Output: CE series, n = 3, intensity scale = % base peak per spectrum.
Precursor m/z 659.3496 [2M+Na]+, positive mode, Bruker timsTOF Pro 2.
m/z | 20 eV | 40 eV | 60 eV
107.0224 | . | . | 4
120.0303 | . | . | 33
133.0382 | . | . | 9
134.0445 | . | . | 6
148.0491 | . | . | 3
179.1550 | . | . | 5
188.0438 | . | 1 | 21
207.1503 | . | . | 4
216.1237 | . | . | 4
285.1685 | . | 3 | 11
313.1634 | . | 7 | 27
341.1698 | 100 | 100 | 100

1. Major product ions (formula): 341.1698 C15H22N6NaO2+; 120.0303 C4H2N5+
2. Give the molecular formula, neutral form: C15H22N6O2
3. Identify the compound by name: N-(2-cyclohexylethyl)-1-[(5-methyl-1,2,4-oxadiazol-3-yl)methyl]-1H-1,2,3-triazole-4-carboxamide
4. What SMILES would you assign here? Cc1nc(Cn2cc(C(=O)NCCC3CCCCC3)nn2)no1
